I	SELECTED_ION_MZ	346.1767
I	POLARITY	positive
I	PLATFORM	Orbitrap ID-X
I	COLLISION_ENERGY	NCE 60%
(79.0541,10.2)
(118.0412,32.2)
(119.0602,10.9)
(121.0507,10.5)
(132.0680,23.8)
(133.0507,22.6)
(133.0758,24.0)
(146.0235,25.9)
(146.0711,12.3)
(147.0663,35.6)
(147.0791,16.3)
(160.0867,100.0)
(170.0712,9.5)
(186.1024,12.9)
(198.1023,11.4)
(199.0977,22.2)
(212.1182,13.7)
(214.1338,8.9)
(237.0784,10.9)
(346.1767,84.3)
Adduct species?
[M+H]+
Elemental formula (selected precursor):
C19H20N7+
Write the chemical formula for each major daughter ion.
160.0867 C9H10N3+; 147.0663 C7H7N4+; 133.0758 C8H9N2+; 133.0507 C6H5N4+; 132.0680 C8H8N2+
Candidate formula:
C19H19N7
Hydrogen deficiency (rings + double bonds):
14
Report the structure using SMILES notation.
Cn1c(N2CC3CN(c4nccc(C#N)n4)CC3C2)nc2ccccc21
